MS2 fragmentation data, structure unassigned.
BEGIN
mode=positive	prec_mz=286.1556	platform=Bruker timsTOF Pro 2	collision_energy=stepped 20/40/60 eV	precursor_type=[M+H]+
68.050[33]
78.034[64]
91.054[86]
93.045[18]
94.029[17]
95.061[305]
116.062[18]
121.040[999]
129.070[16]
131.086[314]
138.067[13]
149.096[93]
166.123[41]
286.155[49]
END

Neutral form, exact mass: 285.1477. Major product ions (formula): 166.123 C10H16NO+; 149.096 C10H13O+; 131.086 C10H11+; 121.040 C6H5N2O+; 95.061 C5H7N2+; 91.054 C7H7+; 78.034 C5H4N+; 68.050 C4H6N+. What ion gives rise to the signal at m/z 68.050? C4H6N+. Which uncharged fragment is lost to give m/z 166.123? C6H4N2O. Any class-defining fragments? 91.054 = benzyl/tropylium. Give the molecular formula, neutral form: C16H19N3O2. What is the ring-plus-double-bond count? 9. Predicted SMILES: O=C(Nc1cccnc1)NC(CCCO)c1ccccc1.
